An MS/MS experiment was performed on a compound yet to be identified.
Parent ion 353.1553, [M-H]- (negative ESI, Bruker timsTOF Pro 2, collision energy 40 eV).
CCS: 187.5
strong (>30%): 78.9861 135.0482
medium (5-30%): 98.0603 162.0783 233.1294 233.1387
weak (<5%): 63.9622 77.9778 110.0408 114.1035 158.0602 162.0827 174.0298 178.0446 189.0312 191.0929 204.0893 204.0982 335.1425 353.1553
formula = C17H26N2O4S
smiles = C1CC(NC(=O)CS(=O)(=O)C(C)(C)C)CN1c1ccccc1OC
